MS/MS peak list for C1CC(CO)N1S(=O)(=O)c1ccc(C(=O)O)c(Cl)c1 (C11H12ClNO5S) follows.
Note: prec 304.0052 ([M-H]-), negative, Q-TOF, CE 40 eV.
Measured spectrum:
MAJOR (> 30 %): 174.9627 / 111.0005
MODERATE (5–30 %): 231.9830 / 189.9731 / 138.9946 / 126.9939
MINOR (≤ 5 %): 154.9885
CCS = 252.9
